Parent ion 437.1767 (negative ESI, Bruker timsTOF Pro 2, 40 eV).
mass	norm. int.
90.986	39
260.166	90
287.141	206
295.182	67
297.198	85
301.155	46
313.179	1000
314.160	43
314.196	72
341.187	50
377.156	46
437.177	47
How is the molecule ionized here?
[M-H]-
Deduce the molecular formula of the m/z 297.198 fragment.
C19H25N2O-
Which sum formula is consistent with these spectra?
C21H30N2O6S
Substructures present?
ester, amide, methoxy, tertiary amine, benzene ring, morpholine
Deduced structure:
C1(C)CN(Cc2ccc(C(=O)NC3(C(=O)OC)CCS(=O)(=O)CC3)cc2)CC(C)O1
State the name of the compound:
methyl 4-{4-[(2,6-dimethylmorpholin-4-yl)methyl]benzamido}-1,1-dioxo-1lambda6-thiane-4-carboxylate
